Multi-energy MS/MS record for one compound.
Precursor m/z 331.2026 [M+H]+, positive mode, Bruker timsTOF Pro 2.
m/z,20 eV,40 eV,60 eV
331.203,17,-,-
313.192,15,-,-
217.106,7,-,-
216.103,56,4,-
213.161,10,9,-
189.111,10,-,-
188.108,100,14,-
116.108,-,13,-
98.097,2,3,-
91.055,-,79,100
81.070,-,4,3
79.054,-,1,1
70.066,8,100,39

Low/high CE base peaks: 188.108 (C12H14NO+) / 91.055 (C7H7+).
fragments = 313.192 C19H25N2O2+; 216.103 C13H14NO2+; 188.108 C12H14NO+; 116.108 C6H14NO+; 91.055 C7H7+; 70.066 C4H8N+
formula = C19H26N2O3
name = N-{[1-(hydroxymethyl)cyclobutyl]methyl}-1-(2-phenylacetyl)pyrrolidine-2-carboxamide
smiles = O=C(NCC1(CO)CCC1)C1CCCN1C(=O)Cc1ccccc1
